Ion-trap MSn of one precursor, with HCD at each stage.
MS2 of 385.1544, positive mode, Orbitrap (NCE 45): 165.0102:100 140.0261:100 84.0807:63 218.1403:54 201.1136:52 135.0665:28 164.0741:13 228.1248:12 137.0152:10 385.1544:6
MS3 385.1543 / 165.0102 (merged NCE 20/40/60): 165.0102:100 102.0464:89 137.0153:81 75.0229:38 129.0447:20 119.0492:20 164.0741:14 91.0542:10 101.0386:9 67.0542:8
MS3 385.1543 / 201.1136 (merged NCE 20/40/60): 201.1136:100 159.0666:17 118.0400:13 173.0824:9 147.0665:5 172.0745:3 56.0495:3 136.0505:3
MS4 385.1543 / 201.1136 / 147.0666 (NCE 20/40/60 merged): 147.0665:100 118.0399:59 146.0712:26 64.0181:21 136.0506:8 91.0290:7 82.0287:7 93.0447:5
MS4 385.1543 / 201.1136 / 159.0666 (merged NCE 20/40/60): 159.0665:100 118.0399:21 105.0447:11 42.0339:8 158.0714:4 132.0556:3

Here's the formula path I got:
C19H22ClN6O+, minus C8H9ClN2O gives C11H13N4+, minus C4H6 gives C7H7N4+
C19H22ClN6O+, minus C8H9ClN2O gives C11H13N4+, minus C3H6 gives C8H7N4+
1. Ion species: [M+H]+
2. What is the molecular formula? C19H21ClN6O
3. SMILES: O=C(CNc1cccc(Cl)c1)NC1CCCN(c2ncnc3[nH]ccc23)C1
4. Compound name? BTK IN-1
